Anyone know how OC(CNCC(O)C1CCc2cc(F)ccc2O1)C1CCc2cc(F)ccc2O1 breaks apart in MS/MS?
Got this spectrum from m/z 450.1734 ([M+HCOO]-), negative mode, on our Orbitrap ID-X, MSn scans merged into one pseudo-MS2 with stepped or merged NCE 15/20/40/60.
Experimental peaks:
|m/z|rel. int.|
|:---|:---|
|44.9978|100|
|151.0559|2|
|404.1669|5|
|450.1721|4|
